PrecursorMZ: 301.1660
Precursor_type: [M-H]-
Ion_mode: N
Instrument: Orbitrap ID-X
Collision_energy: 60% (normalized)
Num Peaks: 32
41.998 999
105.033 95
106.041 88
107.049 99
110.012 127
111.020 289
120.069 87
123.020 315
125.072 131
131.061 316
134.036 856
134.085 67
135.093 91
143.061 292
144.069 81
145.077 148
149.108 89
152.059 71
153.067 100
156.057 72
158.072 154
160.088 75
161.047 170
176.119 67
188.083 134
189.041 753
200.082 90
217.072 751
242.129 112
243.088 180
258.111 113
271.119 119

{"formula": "C16H22N4O2", "class": "Organic acids and derivatives > Carboxylic acids and derivatives > Amino acids, peptides, and analogues", "groups": "lactam; piperazine; imidazole", "name": "Aurantiamine", "smiles": "C=CC(C)(C)c1[nH]cnc1C=C1NC(=O)C(C(C)C)NC1=O", "main_genus": "Penicillium"}
